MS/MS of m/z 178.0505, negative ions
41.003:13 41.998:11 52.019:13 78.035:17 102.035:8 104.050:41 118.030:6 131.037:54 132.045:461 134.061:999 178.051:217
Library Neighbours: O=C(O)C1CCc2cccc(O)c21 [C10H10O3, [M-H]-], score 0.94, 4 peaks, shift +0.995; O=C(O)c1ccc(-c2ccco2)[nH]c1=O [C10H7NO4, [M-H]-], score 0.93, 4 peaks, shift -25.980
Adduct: [M-H]-
Formula: C9H9NO3
Precursor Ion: C9H8NO3-
Fragments: 134.061 C8H8NO-, 132.045 C8H6NO-, 131.037 C8H5NO-, 104.050 C7H6N-
Rdbe: 6
Class: Organoheterocyclic compounds > Pyridines and derivatives
Smiles: C1CCc2cc(C(=O)O)c(=O)[nH]c21
Name: 2-hydroxy-6,7-dihydro-5H-cyclopenta[b]pyridine-3-carboxylic acid
Instrument: Orbitrap ID-X, MSn scans merged into one pseudo-MS2
Collision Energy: merged NCE 20/30/40/60
